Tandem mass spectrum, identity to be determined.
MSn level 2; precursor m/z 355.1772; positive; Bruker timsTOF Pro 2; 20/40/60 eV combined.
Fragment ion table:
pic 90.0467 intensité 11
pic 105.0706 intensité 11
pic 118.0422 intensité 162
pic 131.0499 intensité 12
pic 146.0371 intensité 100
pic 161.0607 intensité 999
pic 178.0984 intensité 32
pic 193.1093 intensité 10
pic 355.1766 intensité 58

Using [M+H]+, the arithmetic 355.1772 - 1.0073 gives 354.1699 Da for M.
Mass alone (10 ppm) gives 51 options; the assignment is C19H22N4O3, error +2.1 ppm, RDBE 11.
Explained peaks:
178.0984 C9H12N3O+, loss of C10H11NO2
161.0607 C10H9O2+, loss of C9H14N4O
Substructure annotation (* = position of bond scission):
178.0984 *C1CCCN(c2ncc[nH]c2=O)C1
161.0607 *Cc1cc2cc(OC)ccc2o1
Annotated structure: 3-(3-{[(5-methoxy-1-benzofuran-2-yl)methyl]amino}piperidin-1-yl)-1,2-dihydropyrazin-2-one (C19H22N4O3), COc1ccc2oc(CNC3CCCN(c4ncc[nH]c4=O)C3)cc2c1
A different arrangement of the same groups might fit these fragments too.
